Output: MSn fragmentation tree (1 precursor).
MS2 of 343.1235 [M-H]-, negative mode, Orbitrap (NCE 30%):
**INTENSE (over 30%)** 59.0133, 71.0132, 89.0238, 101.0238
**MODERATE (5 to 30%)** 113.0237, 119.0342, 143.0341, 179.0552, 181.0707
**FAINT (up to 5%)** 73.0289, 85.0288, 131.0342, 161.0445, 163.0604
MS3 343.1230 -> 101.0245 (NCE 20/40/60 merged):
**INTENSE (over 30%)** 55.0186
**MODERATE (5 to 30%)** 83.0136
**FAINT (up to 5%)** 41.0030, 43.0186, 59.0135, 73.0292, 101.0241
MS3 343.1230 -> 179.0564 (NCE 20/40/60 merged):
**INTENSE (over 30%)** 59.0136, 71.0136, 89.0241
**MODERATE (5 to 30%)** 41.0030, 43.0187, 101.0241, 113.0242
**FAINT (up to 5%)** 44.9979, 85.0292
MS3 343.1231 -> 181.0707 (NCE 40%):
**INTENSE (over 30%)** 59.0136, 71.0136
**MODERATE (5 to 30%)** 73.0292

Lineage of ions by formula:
C12H23O11- -(C8H18O8)-> C4H5O3-
C12H23O11- -(C6H12O5)-> C6H11O6-
C12H23O11- -(C6H10O5)-> C6H13O6-
FORMULA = C12H24O11
CLASS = Fatty acyl glycosides
SMILES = OC(CO)C(O)C(OC1OC(CO)C(O)C(O)C1O)C(O)CO
